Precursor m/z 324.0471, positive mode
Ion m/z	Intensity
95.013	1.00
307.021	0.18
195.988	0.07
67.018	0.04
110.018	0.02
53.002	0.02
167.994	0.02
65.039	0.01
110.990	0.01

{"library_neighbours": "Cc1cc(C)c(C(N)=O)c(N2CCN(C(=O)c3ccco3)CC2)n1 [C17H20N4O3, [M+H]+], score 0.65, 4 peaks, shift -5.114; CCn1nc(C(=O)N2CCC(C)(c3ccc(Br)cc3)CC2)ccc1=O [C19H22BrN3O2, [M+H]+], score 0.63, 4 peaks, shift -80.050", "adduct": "[M+H]+", "candidate_formulas": "C13H13N3O3S2 (0.0 ppm), C11H13ClF2N3O2P (-1.2 ppm), C18H7F2NO3 (+1.3 ppm), C13H8ClF2N5O (+4.0 ppm), C21H6FNO2 (+4.9 ppm); 42 CHNOPSFCl formulas within 5 ppm", "formula": "C13H13N3O3S2", "groups": "amide; furan; thiophene", "name": "N-[(3-carbamoyl-4,5-dimethylthiophen-2-yl)carbamothioyl]furan-2-carboxamide", "smiles": "Cc1sc(NC(=S)NC(=O)c2ccco2)c(C(N)=O)c1C", "instrument": "Orbitrap ID-X, MSn scans merged into one pseudo-MS2", "collision_energy": "merged NCE 20/30/40/60"}
